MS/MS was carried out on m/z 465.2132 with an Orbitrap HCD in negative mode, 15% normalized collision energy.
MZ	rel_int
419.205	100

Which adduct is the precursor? [M+HCOO]-. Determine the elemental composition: C23H32O7. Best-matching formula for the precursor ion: C24H33O9-. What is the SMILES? COC(=O)C1(C)CCC(O)C2(C)c3c(O)cc(C(C)C)cc3C(O)C(OC(C)=O)C12.
